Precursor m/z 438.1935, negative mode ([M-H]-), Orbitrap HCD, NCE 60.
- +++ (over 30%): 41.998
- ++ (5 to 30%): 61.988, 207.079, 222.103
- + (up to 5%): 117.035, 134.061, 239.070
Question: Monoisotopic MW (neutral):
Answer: 439.2008
Question: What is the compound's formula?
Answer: C26H25N5O2
Question: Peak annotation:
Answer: 222.103 C14H12N3-; 207.079 C13H9N3-; 41.998 CNO-
Question: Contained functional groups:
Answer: amide, benzene ring, pyridine, pyrazole
Question: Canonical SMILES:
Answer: CC(=O)N1CCC(NC(=O)c2cc(-c3ccccc3)nc3c2c(C)nn3C)c2ccccc21
